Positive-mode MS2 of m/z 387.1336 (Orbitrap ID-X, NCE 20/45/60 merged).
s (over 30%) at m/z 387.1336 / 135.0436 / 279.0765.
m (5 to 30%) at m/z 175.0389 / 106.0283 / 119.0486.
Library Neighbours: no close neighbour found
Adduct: [M+H]+
Neutral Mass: 386.1267
Candidate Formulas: C23H18N2O4 (-0.9 ppm), C18H19ClN6O2 (+1.4 ppm), C10H23ClN8O4S (+3.0 ppm), C14H27ClN2O6S (-3.9 ppm); 71 CHNOPSFCl formulas within 5 ppm
Formula: C23H18N2O4
Fragments: 279.0765 C16H11N2O3+, 135.0436 C8H7O2+, 106.0283 C6H4NO+
Class: Organic oxygen compounds / Organooxygen compounds
Groups: amide; ketone; methoxy; benzene ring; pyridine; furan
Smiles: COc1ccc(C(=O)c2oc3cc(NC(=O)c4ccncc4)ccc3c2C)cc1
